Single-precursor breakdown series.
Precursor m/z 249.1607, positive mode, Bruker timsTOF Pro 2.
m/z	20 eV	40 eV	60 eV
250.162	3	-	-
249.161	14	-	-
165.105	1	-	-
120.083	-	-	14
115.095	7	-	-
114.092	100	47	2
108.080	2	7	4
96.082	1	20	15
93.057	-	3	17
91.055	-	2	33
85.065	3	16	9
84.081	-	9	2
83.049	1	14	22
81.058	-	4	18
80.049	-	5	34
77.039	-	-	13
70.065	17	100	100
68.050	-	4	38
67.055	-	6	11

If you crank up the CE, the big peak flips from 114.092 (C6H12NO+) to 70.065 (C4H8N+).
{"adduct": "[M+H]+", "fragments": "120.083 C8H10N+, 114.092 C6H12NO+, 96.082 C6H10N+, 93.057 C6H7N+, 91.055 C7H7+, 85.065 C5H9O+, 83.049 C5H7O+, 81.058 C5H7N+", "formula": "C14H20N2O2", "smiles": "Cc1ccccc1NC(=O)CNCC1CCCO1"}
